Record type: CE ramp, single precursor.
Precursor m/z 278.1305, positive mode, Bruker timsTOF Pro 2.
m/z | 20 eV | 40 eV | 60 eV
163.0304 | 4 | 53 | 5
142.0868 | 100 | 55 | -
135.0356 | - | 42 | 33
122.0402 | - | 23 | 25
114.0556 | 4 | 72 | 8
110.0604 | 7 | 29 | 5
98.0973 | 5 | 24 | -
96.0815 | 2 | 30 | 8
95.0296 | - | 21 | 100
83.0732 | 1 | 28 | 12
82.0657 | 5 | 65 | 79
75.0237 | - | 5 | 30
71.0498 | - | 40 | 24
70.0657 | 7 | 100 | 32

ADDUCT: [M+H]+
FORMULA: C14H16FN3O2
SMILES: Fc1ccc(-c2noc(N3CCC(OC)CC3)n2)cc1
